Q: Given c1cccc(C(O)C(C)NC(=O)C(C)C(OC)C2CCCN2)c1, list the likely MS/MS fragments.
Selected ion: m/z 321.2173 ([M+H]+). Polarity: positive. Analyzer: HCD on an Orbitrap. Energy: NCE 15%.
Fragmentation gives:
strong (>30%): 134.096 [C9H12N+] 152.107 [C9H14NO+]
medium (5-30%): 170.117 [C9H16NO2+]
weak (<5%): 138.091 [C8H12NO+] 321.217 [C18H29N2O3+]
